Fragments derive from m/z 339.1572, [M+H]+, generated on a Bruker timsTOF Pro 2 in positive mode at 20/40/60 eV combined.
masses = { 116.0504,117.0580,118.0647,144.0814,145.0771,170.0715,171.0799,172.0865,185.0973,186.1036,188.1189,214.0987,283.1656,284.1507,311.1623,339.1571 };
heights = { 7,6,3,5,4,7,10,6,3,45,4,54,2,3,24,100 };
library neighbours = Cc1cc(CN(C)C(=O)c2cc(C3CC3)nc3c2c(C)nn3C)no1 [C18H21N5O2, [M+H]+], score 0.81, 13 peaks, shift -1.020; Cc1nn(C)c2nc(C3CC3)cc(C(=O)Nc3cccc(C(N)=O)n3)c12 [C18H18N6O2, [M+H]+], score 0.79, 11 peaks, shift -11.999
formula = C17H18N6O2
fragments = 311.1623 C16H19N6O+; 214.0987 C12H12N3O+; 188.1189 C11H14N3+; 186.1036 C11H12N3+; 172.0865 C10H10N3+; 170.0715 C10H8N3+
groups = amide, pyridine, pyrazole
smiles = Cc1nn(C)c2nc(C3CC3)cc(C(=O)Nc3nccn(C)c3=O)c12
name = 6-cyclopropyl-1,3-dimethyl-N-(4-methyl-3-oxo-3,4-dihydropyrazin-2-yl)-1H-pyrazolo[3,4-b]pyridine-4-carboxamide
